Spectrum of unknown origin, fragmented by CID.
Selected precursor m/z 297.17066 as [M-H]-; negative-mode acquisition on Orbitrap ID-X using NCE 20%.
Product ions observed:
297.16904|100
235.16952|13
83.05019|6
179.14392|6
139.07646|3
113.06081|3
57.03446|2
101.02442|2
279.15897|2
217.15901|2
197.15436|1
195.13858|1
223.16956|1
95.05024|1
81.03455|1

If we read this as [M-H]-, the neutral should be 297.17066 + 1.0073 = 298.1779 Da.
Exam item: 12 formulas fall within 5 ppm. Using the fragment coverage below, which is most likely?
C16H26O5 -0.3 ppm, 100%
C10H27N4O4P +3.2 ppm, 88%
C9H23FN6O4 +4.9 ppm, 85%
Record: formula C16H26O5; mass accuracy -0.3 ppm; RDBE 4; chosen by fragment support.
The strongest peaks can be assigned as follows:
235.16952 C15H23O2-, loss of CH2O3
179.14392 C12H19O-, loss of C4H6O4
83.05019 C5H7O-, loss of C11H18O4
Annotation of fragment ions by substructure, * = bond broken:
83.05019 *C1CC(O)CC1*
Likely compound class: Fatty acids and conjugates
Where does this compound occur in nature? Penicillium dodgei
On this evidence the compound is 4-Epi-7-epi-brefeldin A seco-acid (C16H26O5), SMILES CC(O)CCCC=CC1CC(O)CC1C(O)C=CC(=O)O.
Stereo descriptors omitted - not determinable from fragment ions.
